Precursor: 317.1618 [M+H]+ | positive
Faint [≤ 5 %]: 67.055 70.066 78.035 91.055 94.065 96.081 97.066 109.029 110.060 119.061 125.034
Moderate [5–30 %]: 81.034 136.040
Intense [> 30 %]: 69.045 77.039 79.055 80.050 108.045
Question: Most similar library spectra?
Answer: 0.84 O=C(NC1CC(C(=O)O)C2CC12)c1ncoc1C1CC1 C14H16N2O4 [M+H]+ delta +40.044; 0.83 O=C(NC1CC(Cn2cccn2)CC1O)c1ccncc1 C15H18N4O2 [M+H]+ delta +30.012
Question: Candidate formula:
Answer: C16H20N4O3
Question: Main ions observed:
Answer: 108.045 C6H6NO+, 80.050 C5H6N+, 79.055 C6H7+, 77.039 C6H5+, 69.045 C3H5N2+
Question: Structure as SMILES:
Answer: C1CC1c1ncoc1C(=O)NC1CC(Cn2cccn2)CC1O
Question: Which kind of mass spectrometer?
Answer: Bruker timsTOF Pro 2
Question: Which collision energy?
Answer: 60 eV
Question: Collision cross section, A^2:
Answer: 176.3
